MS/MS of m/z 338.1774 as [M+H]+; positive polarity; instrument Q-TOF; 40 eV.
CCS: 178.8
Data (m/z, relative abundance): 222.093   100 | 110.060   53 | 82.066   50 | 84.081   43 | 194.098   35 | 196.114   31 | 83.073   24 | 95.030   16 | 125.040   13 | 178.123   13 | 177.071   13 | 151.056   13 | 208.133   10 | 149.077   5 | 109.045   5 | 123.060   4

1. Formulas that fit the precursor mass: C18H24FNO4 (+3.5 ppm), C8H23ClF3N9 (-4.7 ppm), C19H25F2NS (+7.6 ppm); 33 CHNOPSFCl formulas within 10 ppm
2. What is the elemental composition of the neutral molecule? C18H24FNO4
3. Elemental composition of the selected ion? C18H25FNO4+
4. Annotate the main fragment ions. 222.093 C12H13FNO2+, 194.098 C11H13FNO+, 110.060 C6H8NO+, 84.081 C5H10N+, 82.066 C5H8N+
5. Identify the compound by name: 1-[(2S)-2-[(4-fluorophenoxy)methyl]pyrrolidin-1-yl]-2-(4-hydroxyoxan-4-yl)ethan-1-one
6. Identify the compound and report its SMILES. O=C(CC1(O)CCOCC1)N1CCCC1COc1ccc(F)cc1
